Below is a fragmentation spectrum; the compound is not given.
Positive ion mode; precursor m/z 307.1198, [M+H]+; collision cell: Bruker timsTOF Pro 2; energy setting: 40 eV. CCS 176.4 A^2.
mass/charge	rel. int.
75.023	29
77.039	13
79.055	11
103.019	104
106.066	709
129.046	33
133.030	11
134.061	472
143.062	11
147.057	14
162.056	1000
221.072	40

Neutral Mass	306.1117
Precursor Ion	C17H15N4O2+
Fragments	162.056 C9H8NO2+; 134.061 C8H8NO+; 129.046 C8H5N2+; 106.066 C7H8N+; 103.019 C7H3O+
Formula	C17H14N4O2
Rdbe	13
Groups	amide, benzene ring
Smiles	c12ccccc1nc(NC(=O)c1cccc(C(=O)NC)c1)cn2
Name	N1-methyl-N3-(quinoxalin-2-yl)benzene-1,3-dicarboxamide
